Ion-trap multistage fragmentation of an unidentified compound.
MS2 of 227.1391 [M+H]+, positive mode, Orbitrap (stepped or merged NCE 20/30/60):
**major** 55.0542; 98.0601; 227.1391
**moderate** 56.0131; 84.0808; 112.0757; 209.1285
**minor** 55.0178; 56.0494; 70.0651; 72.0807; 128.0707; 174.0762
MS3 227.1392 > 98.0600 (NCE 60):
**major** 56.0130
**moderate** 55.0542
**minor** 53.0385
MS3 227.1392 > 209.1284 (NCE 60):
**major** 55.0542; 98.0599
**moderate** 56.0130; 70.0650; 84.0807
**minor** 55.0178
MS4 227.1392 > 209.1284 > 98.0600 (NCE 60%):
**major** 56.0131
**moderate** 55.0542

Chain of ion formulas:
C11H19N2O3+ -(C6H11NO2)-> C5H8NO+
C11H19N2O3+ -(H2O)-> C11H17N2O2+ -(C6H9NO)-> C5H8NO+
formula: C11H18N2O3
smiles: O=C(O)C1CCCN(C(=O)N2CCCC2)C1
